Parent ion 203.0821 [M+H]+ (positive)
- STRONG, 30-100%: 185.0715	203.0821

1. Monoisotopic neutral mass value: 202.0742
2. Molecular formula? C11H10N2O2
3. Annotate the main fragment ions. 185.0715 C11H9N2O+
4. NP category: Alkaloids; Anthranilic acid alkaloids; Quinazoline alkaloids
5. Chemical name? Vasicinone
6. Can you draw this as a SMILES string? O=c1c2ccccc2nc2n1CCC2O
7. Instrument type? Orbitrap ID-X
8. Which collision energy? 20% (normalized)
